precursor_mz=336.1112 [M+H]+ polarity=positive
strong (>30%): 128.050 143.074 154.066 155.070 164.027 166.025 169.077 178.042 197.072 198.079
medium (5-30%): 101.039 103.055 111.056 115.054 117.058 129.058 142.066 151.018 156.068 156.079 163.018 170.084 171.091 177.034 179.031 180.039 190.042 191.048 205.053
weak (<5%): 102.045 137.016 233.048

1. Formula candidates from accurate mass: C9H17F4N5O2S (0.0 ppm), C16H18ClN3O3 (+0.8 ppm), C9H14F5N5O3 (+6.7 ppm); 70 CHNOPSFCl formulas within 10 ppm
2. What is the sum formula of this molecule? C16H18ClN3O3
3. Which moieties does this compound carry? carboxylic acid, urea, benzene ring, indole, aryl chloride
4. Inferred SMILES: CC(CNC(=O)N1CCn2c(cc3ccc(Cl)cc32)C1)C(=O)O
5. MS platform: Bruker timsTOF Pro 2
6. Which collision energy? 60 eV
7. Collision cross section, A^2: 175.5
